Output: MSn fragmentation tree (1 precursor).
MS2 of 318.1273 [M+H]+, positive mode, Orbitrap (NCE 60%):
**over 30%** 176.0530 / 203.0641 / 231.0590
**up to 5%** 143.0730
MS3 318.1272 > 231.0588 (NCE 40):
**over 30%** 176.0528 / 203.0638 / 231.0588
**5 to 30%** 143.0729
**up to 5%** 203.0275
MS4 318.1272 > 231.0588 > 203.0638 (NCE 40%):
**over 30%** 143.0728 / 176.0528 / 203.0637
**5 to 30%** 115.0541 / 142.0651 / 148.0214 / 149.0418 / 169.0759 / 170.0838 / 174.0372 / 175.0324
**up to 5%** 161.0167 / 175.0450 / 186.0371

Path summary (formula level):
C16H20N3O2S+ -(C4H9NO)-> C12H11N2OS+ -(CO)-> C11H11N2S+
Formula	C16H19N3O2S
Smiles	Nc1nc2sc3c(c2cc1C(=O)N1CCOCC1)CCCC3
